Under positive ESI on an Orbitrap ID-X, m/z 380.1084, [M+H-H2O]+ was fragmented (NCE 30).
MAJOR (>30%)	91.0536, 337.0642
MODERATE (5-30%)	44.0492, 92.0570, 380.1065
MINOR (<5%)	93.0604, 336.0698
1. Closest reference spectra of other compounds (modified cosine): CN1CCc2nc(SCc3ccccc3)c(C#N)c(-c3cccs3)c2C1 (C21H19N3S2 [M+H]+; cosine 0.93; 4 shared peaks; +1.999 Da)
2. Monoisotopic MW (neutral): 397.1130
3. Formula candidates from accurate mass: C17H20FN3O5S (+2.3 ppm), C12H18ClF6N5O (+3.2 ppm), C17H23N3O4S2 (-3.3 ppm); 78 CHNOPSFCl formulas within 5 ppm
4. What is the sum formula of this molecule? C17H23N3O4S2
5. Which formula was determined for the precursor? C17H22N3O3S2+
6. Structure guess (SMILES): CCS(=O)(=O)c1nnc(NC(=O)C(C)Oc2cc(C)ccc2C(C)C)s1
7. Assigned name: N-[5-(ethylsulfonyl)-1,3,4-thiadiazol-2-yl]-2-[5-methyl-2-(propan-2-yl)phenoxy]propanamide
